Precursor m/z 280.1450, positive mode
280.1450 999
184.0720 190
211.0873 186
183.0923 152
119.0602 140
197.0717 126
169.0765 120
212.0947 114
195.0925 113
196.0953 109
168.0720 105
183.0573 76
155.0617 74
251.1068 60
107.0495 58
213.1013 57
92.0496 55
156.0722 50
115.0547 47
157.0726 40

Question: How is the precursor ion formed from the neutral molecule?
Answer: [M+H]+
Question: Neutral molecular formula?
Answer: C17H17N3O
Question: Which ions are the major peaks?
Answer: 212.0947 C13H12N2O+, 211.0873 C13H11N2O+, 197.0717 C12H9N2O+, 195.0925 C13H11N2+, 183.0923 C12H11N2+, 169.0765 C11H9N2+, 119.0602 C7H7N2+, 107.0495 C7H7O+
Question: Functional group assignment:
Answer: nitrile, benzene ring
Question: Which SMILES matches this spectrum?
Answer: CC(=Cc1cccc(OCCCC#N)c1)c1cnccn1
Question: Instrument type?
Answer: Bruker timsTOF Pro 2
Question: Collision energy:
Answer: 20/40/60 eV combined
Question: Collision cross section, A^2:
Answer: 162.5
